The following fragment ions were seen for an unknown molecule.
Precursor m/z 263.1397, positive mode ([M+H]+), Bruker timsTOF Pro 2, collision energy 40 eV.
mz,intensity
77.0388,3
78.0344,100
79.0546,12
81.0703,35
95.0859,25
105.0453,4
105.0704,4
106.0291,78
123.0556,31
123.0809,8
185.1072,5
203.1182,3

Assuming [M+H]+, what neutral mass results? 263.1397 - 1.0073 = 262.1324 Da.
There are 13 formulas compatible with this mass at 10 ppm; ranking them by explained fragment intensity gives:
C14H18N2O3 +2.6 ppm, 100%
C8H19N6O2P +6.5 ppm, 74%
C7H15FN8O2 +8.5 ppm, 74%
Fragment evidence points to C14H18N2O3; deviation +2.6 ppm, 7 rings plus double bonds.
Fragment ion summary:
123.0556 C6H7N2O+, loss of C8H12O2
106.0291 C6H4NO+, loss of C8H15NO2
95.0859 C7H11+, loss of C7H8N2O3
81.0703 C6H9+, loss of C8H10N2O3
78.0344 C5H4N+, loss of C9H15NO3
Candidate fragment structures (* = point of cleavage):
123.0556 *NC(=O)c1ccccn1
106.0291 *C(=O)c1ccccn1
95.0859 *CC1(*)CCCCC1
81.0703 *C1(*)CCCCC1
Output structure O=C(O)CC1(NC(=O)c2ccccn2)CCCCC1, formula C14H18N2O3.
